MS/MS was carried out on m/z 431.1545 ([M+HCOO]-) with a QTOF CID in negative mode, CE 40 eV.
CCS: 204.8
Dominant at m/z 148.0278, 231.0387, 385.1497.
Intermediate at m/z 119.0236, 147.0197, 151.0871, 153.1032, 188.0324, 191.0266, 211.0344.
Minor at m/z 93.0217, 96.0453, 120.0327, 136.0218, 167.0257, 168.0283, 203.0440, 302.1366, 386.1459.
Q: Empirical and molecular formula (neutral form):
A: C17H21F3N4O3
Q: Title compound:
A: 3-oxo-N-{[6-(2,2,2-trifluoroethoxy)pyridin-2-yl]methyl}-2,8-diazaspiro[4.5]decane-8-carboxamide
Q: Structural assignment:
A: O=C1CC2(CCN(C(=O)NCc3cccc(OCC(F)(F)F)n3)CC2)CN1
